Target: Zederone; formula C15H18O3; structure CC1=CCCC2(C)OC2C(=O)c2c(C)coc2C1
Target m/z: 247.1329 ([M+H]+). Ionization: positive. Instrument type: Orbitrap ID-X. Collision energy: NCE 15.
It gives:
[81.070 109]
[95.085 20]
[107.085 189]
[123.044 475]
[137.060 27]
[139.039 999]
[141.055 28]
[153.054 39]
[201.127 156] = C14H17O+
[211.112 110] = C15H15O+
[229.122 478] = C15H17O2+
[247.133 321] = C15H19O3+
